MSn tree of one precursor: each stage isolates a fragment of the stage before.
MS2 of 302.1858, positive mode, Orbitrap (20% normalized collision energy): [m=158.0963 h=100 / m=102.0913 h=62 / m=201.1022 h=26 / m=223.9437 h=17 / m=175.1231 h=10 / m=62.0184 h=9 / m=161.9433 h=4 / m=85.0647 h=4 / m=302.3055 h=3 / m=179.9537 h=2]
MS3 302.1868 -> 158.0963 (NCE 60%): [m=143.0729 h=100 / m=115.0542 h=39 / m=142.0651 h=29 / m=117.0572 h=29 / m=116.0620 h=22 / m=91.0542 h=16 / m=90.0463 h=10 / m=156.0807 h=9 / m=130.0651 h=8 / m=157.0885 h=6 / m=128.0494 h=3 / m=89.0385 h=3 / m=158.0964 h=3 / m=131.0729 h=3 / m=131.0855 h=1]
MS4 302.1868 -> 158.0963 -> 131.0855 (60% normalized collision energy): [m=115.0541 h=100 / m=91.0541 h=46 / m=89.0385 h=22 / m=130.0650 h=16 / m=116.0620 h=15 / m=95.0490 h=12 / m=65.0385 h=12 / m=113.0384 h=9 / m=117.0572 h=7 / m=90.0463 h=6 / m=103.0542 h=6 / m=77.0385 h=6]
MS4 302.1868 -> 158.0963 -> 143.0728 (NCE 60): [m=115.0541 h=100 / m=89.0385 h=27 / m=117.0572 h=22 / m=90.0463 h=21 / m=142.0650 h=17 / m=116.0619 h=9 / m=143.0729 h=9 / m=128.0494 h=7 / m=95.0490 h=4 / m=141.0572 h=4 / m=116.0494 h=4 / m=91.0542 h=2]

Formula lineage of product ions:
C17H24N3O2+ -(C6H12N2O2)-> C11H12N+ -(CHN)-> C10H11+
C17H24N3O2+ -(C6H12N2O2)-> C11H12N+ -(CH3)-> C10H9N+
1. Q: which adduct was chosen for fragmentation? [M+H]+
2. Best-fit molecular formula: C17H23N3O2
3. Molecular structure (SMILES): Cc1cccc2[nH]cc(CCNC(=O)NC3CCOCC3)c12
